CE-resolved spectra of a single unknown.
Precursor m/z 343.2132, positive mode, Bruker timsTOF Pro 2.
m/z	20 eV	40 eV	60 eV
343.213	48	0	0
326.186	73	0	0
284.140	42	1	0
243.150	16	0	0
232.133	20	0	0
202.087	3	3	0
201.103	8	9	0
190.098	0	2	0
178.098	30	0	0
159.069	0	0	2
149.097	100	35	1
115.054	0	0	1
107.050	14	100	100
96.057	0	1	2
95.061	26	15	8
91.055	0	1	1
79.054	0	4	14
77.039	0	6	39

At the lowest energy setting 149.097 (C10H13O+) is the base peak; at the highest, 107.050 (C7H7O+) is.
adduct: [M+H]+
fragments: 326.186 C19H24N3O2+; 284.140 C16H18N3O2+; 243.150 C15H19N2O+; 232.133 C14H18NO2+; 178.098 C9H12N3O+; 149.097 C10H13O+; 107.050 C7H7O+; 95.061 C5H7N2+
formula: C19H26N4O2
smiles: C1(c2ccnn2C)NC(=O)CCC1NCc1cccc(OC(C)C)c1
